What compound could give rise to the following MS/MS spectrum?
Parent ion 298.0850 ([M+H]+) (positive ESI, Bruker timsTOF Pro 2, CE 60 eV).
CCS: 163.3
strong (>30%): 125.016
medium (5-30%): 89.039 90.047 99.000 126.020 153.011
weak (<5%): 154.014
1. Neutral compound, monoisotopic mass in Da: 297.0768
2. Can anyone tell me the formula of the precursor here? C14H17ClNO4+
3. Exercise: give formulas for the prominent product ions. 153.011 C8H6ClO+; 125.016 C7H6Cl+; 90.047 C7H6+; 89.039 C7H5+
4. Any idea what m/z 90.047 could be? C7H6+
5. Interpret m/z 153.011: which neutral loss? C6H11NO3
6. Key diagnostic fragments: 125.016 = chlorobenzyl
7. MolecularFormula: C14H16ClNO4
8. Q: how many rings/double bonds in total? 7
9. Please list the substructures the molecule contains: carboxylic acid, amide, alcohol, benzene ring, piperidine, aryl chloride
10. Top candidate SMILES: Cc1cccc(C(=O)N2CCC(O)(C(=O)O)CC2)c1Cl
